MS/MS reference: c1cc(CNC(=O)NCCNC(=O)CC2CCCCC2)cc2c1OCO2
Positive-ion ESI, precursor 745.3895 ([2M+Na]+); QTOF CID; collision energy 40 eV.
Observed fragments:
Minor, below 5%: 168.139 [C10H18NO+]; 211.144 [C11H19N2O2+]. Moderate, 5-30%: 185.165 [C10H21N2O+]. Major, above 30% of base peak: 135.044 [C8H7O2+]; 384.190 [C19H27N3NaO4+].
